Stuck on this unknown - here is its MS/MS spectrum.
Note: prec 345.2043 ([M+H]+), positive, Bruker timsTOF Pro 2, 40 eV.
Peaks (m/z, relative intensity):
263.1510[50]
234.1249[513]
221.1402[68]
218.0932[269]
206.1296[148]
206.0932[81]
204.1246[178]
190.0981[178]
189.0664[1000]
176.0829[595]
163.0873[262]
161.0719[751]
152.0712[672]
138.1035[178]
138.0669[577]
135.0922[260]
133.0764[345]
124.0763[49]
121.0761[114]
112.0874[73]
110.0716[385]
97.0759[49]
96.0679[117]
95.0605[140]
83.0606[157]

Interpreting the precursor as [M+H]+ gives M = 345.2043 - 1.0073, i.e. 344.1970 Da.
Formula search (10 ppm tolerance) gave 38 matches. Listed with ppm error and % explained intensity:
C17H24N6O2 +2.8 ppm, 100%
C12H25ClN10 +5.2 ppm, 97%
C15H23F3N6 +9.9 ppm, 76%
Discriminating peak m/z 124.0763: C17H24N6O2 explains as C7H10NO+; C12H25ClN10 has no candidate.
The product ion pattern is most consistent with C17H24N6O2 (mass error +2.8 ppm, RDBE 9).
The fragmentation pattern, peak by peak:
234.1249 C12H16N3O2+, loss of C5H9N3
189.0664 C10H9N2O2+, loss of C7H16N4
176.0829 C9H10N3O+, loss of C8H15N3O
161.0719 C9H9N2O+, loss of C8H16N4O
152.0712 C8H10NO2+, loss of C9H15N5
138.0669 C6H8N3O+, loss of C11H17N3O
110.0716 C5H8N3+, loss of C12H17N3O2
The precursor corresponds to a C17H24N6O2 species with structure C(=O)(C1CCC(=O)N(CC)C1c1nccn1C)N(C)c1ccn(C)n1.
